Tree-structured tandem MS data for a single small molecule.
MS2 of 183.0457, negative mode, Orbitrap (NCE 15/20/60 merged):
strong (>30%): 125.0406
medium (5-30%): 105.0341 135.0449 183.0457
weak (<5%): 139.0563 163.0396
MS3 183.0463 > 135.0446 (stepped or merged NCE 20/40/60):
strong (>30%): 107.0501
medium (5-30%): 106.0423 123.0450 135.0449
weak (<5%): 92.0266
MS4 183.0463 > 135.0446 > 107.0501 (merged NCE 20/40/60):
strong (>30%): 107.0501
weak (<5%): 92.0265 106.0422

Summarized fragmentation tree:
C9H8FO3- -(CHFO)-> C8H7O2- -(CO)-> C7H7O-
Precursor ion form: [M-H]-. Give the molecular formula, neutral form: C9H9FO3. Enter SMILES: Cc1ccc(F)c(OCC(=O)O)c1. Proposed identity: 2-(2-fluoro-5-methylphenoxy)acetic acid.
